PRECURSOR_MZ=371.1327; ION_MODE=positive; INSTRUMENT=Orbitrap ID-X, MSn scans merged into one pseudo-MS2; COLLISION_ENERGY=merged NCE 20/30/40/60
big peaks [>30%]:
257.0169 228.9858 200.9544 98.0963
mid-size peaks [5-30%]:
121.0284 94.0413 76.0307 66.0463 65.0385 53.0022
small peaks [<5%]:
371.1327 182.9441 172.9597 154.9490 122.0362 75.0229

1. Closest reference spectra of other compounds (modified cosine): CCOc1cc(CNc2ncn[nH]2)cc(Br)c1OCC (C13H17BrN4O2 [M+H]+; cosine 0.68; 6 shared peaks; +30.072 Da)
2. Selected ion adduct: [M+H]+
3. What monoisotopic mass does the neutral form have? 370.1256
4. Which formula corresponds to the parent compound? C17H27BrN2O2
5. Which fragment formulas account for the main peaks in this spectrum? 257.0169 C11H14BrO2+; 228.9858 C9H10BrO2+; 98.0963 C6H12N+; 66.0463 C5H6+; 65.0385 C5H5+
6. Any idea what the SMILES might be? CCOc1cc(CNCC2CCNCC2)cc(Br)c1OCC
